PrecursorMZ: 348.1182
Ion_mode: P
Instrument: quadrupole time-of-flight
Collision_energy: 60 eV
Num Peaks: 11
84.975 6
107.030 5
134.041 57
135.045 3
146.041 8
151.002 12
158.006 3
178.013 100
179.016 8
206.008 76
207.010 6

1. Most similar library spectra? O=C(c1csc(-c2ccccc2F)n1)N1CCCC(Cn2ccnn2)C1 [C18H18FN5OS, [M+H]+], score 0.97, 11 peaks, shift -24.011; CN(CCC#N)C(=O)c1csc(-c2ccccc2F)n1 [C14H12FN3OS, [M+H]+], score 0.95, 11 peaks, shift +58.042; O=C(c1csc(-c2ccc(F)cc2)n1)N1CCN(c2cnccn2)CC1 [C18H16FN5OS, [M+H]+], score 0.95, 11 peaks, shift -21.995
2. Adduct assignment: [M+H]+
3. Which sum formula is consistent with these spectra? C17H18FN3O2S
4. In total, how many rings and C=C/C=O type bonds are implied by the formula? 10
5. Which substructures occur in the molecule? amide, benzene ring, piperidine, thiazole, aryl fluoride
6. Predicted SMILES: CC1CCC(C(N)=O)CN1C(=O)c1csc(-c2ccccc2F)n1
7. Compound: 1-[2-(2-fluorophenyl)-1,3-thiazole-4-carbonyl]-6-methylpiperidine-3-carboxamide
